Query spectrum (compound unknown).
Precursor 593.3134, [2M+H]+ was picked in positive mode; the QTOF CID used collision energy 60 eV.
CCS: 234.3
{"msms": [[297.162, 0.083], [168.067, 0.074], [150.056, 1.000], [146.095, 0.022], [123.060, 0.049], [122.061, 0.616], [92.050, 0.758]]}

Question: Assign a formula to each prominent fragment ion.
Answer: 150.056 C8H8NO2+; 122.061 C7H8NO+; 92.050 C6H6N+
Question: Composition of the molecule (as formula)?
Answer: C18H20N2O2
Question: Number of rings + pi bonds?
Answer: 10
Question: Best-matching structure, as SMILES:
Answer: O=C(c1ncc(C)cc1OC)N1CCc2cc(C)c(C)cc21
